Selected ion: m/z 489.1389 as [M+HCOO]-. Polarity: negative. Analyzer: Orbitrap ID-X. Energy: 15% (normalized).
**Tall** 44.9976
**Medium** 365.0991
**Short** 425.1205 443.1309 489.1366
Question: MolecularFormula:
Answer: C24H25FO5S
Question: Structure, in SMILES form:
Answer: Cc1ccc(C2OC(CO)C(O)C(O)C2O)cc1Cc1ccc(-c2ccc(F)cc2)s1
